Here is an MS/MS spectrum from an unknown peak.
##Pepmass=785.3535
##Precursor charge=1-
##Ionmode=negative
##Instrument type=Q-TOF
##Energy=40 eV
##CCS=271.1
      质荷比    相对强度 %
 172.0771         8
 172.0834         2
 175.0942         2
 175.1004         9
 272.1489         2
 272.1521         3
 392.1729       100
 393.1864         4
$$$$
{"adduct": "[2M-H]-", "fragments": "392.1729 C21H22N5O3-; 175.1004 C9H11N4-; 172.0771 C11H10NO-", "formula": "C21H23N5O3", "rdbe": "13", "smiles": "CC(C)c1nnc2ccc(NC(=O)C3CCCN3C(=O)c3ccccc3O)cn12"}
